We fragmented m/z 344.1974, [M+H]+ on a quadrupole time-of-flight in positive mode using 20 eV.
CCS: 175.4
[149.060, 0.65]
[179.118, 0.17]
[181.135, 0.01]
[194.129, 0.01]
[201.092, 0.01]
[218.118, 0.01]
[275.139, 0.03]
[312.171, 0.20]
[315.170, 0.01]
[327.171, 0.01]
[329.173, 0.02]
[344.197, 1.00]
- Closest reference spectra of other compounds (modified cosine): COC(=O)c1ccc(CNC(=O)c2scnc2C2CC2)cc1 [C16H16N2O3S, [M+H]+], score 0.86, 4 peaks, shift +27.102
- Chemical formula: C19H25N3O3
- Elucidated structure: c1ccc(CN2CCCC2c2c(C)nn(C)c2OC)c2c1OCCO2
- Name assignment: 4-{1-[(2,3-dihydro-1,4-benzodioxin-5-yl)methyl]pyrrolidin-2-yl}-5-methoxy-1,3-dimethyl-1H-pyrazole
